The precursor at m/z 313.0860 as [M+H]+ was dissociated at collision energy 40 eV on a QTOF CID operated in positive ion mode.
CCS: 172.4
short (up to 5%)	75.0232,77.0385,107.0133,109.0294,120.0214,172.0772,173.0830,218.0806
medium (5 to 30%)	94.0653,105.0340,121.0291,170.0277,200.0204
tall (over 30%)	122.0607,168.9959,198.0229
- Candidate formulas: C13H16N2O5S (+2.3 ppm), C16H12F4O2 (+4.4 ppm), C15H14F2O5 (-7.1 ppm), C12H19F2O3PS (+8.5 ppm); 67 CHNOPSFCl formulas within 10 ppm
- Which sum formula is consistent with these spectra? C13H16N2O5S
- Main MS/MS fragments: 198.0229 C8H8NO3S+; 170.0277 C7H8NO2S+; 168.9959 C7H5O3S+
- Structurally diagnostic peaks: 105.0340 = benzoyl, 77.0385 = phenyl
- Which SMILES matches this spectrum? CNS(=O)(=O)c1cccc(C(=O)N2CCC(C(=O)O)C2)c1
- Record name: 1-[3-(methylsulfamoyl)benzoyl]pyrrolidine-3-carboxylic acid
